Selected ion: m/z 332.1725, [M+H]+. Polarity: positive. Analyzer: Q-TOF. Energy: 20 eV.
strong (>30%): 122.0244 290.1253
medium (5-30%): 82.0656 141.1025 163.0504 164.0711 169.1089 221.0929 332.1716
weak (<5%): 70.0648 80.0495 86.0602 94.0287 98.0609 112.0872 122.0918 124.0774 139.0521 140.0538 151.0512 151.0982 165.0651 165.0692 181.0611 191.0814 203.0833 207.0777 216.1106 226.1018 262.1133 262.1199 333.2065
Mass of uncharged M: 331.1644
Formulas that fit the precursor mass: C16H21N5O3 (+2.4 ppm), C8H26ClN9OS (-5.2 ppm), C16H24ClF2N3 (+7.7 ppm), C13H25N5O3S (-7.8 ppm), C13H22F5N3O (-9.3 ppm); 36 CHNOPSFCl formulas within 10 ppm
Neutral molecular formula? C16H21N5O3
Note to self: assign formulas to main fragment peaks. 290.1253 C13H16N5O3+; 221.0929 C11H13N2O3+; 203.0833 C11H11N2O2+; 169.1089 C7H13N4O+; 164.0711 C9H10NO2+; 163.0504 C8H7N2O2+; 122.0244 C6H4NO2+; 82.0656 C5H8N+
Which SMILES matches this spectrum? CC(C)Oc1ncccc1C(=O)N1CCC(O)(Cn2ccnn2)C1
